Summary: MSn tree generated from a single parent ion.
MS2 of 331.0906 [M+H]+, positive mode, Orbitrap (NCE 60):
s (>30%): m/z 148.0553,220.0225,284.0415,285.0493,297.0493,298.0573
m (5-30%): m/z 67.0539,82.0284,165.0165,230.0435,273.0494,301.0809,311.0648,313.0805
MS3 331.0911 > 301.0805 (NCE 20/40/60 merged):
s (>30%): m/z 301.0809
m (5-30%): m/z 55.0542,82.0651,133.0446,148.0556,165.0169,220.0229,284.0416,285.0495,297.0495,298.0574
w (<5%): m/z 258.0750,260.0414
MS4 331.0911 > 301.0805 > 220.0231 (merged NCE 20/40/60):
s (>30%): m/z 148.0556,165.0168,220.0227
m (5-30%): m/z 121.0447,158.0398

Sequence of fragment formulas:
C17H16FN2O2S+ -(CH2O)-> C16H14FN2OS+
Formula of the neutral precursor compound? C17H15FN2O2S. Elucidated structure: O=c1[nH]c(C2CCOCC2)nc2cc(-c3ccc(F)cc3)sc12.
